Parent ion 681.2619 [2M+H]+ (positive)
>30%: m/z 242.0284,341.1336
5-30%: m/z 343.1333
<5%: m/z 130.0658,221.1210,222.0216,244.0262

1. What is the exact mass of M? 340.1257
2. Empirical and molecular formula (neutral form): C16H21FN2O3S
3. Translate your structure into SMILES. C=C(C)CN(CC)C(=O)c1ccc(F)c(S(=O)(=O)NC2CC2)c1
4. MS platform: Bruker timsTOF Pro 2
5. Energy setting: 20/40/60 eV combined
6. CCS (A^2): 247.6
